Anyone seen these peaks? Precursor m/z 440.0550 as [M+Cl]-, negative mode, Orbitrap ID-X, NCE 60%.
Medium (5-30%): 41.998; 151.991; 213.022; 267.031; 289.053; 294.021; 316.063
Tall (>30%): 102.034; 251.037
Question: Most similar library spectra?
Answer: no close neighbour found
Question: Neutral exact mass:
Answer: 405.0856
Question: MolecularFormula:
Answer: C20H15ClF3N3O
Question: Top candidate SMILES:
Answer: N#Cc1ccc(C2(C3CC3)c3cc(Cl)ccc3NC(=O)N2CC(F)(F)F)cc1
